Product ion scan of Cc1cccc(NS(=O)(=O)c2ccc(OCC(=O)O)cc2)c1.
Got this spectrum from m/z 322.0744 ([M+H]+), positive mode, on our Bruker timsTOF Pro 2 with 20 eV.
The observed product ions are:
Mz: 106.065 | rel: 9 | annotation: C7H8N+
Mz: 107.073 | rel: 100 | annotation: C7H9N+
Mz: 123.068 | rel: 4
Mz: 151.040 | rel: 19 | annotation: C8H7O3+
Mz: 167.034 | rel: 7
Mz: 179.049 | rel: 5
Mz: 215.001 | rel: 47 | annotation: C8H7O5S+
Mz: 215.019 | rel: 6
